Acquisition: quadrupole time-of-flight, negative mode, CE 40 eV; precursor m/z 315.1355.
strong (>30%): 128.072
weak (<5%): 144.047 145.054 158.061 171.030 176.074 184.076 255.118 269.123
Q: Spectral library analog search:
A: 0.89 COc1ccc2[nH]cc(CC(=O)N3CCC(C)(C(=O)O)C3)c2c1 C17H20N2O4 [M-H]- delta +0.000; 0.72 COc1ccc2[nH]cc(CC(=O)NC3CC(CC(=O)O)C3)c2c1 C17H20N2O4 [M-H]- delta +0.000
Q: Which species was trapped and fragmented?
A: [M-H]-
Q: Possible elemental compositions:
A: C10H26ClN4O3P (-1.0 ppm), C17H20N2O4 (+1.5 ppm), C17H20F4O (-7.1 ppm), C14H24N2O4S (-9.2 ppm); 47 CHNOPSFCl formulas within 10 ppm
Q: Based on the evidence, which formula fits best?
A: C17H20N2O4
Q: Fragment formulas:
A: 176.074 C10H10NO2-, 145.054 C9H7NO-, 128.072 C6H10NO2-
Q: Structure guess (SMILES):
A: COc1ccc2[nH]cc(CC(=O)N3CCCCC3C(=O)O)c2c1
Q: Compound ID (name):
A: (2R)-1-[2-(5-methoxy-1H-indol-3-yl)acetyl]piperidine-2-carboxylic acid
